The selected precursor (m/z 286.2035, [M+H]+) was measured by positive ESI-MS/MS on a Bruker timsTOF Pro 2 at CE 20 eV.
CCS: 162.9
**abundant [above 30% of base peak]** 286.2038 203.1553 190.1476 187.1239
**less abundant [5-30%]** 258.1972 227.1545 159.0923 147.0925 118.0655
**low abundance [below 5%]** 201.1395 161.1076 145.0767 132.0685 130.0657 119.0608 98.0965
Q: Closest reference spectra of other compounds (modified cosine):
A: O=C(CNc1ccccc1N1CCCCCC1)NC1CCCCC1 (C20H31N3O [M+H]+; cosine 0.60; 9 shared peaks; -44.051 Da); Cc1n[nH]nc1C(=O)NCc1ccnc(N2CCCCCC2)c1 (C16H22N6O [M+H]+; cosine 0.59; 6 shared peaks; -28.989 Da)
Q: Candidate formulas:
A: C13H24FN5O (-0.9 ppm), C16H23N5 (+3.1 ppm), C15H28ClN3 (-3.3 ppm), C15H27NO4 (+7.8 ppm); 6 CHNOPSFCl formulas within 10 ppm
Q: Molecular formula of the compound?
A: C16H23N5
Q: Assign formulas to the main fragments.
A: 203.1553 C13H19N2+; 190.1476 C12H18N2+; 187.1239 C12H15N2+; 159.0923 C10H11N2+; 147.0925 C9H11N2+; 145.0767 C9H9N2+; 118.0655 C8H8N+
Q: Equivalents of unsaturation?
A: 8
Q: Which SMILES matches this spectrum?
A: Cn1nncc1CNc1ccccc1N1CCCCCC1
